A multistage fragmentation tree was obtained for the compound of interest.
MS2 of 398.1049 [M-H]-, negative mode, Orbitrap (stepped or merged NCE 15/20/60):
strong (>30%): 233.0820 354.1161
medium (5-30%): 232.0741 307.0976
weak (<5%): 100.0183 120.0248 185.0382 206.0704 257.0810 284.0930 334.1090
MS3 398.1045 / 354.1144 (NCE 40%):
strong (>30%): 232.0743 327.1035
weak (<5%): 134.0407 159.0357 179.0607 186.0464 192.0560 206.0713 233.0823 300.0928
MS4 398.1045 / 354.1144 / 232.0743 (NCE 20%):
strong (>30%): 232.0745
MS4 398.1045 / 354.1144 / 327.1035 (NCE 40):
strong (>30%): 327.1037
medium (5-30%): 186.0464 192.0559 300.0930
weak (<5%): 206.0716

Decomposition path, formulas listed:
C22H13FN5O2-, minus CO2 gives C21H13FN5-, minus CHN gives C20H12FN4-
Formula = C22H14FN5O2
Smiles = O=C(O)c1ccc(-c2cnc3ncc(Cc4ccc5ncccc5c4)n3n2)cc1F
